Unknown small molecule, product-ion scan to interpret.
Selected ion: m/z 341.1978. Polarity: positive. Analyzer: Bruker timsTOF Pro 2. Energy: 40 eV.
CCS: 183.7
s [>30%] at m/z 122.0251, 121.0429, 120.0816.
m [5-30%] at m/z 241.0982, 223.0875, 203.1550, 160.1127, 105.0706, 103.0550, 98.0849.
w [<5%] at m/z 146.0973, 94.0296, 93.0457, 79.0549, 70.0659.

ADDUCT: [M+H]+
NEUTRAL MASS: 340.1899
PRECURSOR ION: C19H25N4O2+
FORMULA: C19H24N4O2
RDBE: 10
SMILES: CN1CCN(CC(NC(=O)c2cccnc2O)c2ccccc2)CC1
